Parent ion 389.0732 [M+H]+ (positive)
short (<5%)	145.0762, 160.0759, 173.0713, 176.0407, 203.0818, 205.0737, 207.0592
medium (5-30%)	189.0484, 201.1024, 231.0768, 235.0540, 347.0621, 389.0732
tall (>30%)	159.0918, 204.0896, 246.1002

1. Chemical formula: C19H17ClN2O3S
2. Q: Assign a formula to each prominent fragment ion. 246.1002 C13H14N2O3+; 204.0896 C11H12N2O2+; 159.0918 C10H11N2+
3. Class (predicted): Indolyl carboxylic acids and derivatives
4. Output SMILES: CC(=O)Nc1cccc2c1c(Sc1ccc(Cl)cc1)c(C)n2CC(=O)O
5. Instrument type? Orbitrap ID-X
6. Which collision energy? NCE 15/20/60 merged
